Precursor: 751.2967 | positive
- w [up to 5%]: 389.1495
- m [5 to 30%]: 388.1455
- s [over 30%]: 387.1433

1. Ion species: [2M+Na]+
2. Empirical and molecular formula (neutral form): C20H20N4O3
3. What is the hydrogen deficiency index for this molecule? 13
4. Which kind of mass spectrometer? Bruker timsTOF Pro 2
5. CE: stepped 20/40/60 eV
6. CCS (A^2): 282.9
